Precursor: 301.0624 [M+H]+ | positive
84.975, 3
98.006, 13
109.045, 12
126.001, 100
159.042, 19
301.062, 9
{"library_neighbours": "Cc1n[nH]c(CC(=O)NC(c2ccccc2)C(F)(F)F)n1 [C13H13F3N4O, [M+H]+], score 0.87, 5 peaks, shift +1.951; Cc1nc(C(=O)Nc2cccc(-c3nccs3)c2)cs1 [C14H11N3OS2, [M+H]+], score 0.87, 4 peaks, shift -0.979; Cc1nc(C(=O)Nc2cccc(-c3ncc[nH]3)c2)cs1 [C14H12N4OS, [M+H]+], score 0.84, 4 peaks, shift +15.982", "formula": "C13H11F3N2OS", "fragments": "159.042 C8H6F3+; 126.001 C5H4NOS+", "smiles": "Cc1nc(C(=O)NC(c2ccccc2)C(F)(F)F)cs1", "name": "2-methyl-N-(2,2,2-trifluoro-1-phenylethyl)-1,3-thiazole-4-carboxamide", "instrument": "Bruker timsTOF Pro 2", "collision_energy": "20/40/60 eV combined", "ccs": "168.0"}
